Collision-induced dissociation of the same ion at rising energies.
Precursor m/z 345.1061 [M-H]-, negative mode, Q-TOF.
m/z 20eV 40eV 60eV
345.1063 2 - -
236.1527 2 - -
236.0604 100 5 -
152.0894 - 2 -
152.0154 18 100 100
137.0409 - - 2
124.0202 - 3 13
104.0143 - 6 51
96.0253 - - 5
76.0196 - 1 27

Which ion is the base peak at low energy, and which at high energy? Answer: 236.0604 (C11H9FN2O3-) and 152.0154 (C7H3FNO2-), respectively.
{"fragments": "236.0604 C11H9FN2O3-, 152.0154 C7H3FNO2-, 124.0202 C6H3FNO-, 104.0143 C6H2NO-, 76.0196 C5H2N-", "formula": "C18H16F2N2O3", "smiles": "O=C1CCC(C(=O)Nc2ccc(OCc3cccc(F)c3)c(F)c2)N1"}
